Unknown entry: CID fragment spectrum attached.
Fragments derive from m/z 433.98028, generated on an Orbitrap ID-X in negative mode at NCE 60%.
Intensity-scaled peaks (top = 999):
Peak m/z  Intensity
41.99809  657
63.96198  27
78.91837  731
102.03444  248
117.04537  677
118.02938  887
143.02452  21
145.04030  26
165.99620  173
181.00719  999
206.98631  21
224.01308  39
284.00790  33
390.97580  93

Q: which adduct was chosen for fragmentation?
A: [M-H]-
Q: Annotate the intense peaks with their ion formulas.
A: 181.00719 C7H5N2O2S-, 117.04537 C7H5N2-, 78.91837 Br-
Q: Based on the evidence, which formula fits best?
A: C17H14BrN3O4S
Q: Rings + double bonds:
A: 12
Q: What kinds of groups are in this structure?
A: amide; sulfonamide; benzene ring; aryl bromide
Q: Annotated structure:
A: Cc1cc(Br)ccc1CC(=O)NS(=O)(=O)c1cccc(-c2nnco2)c1
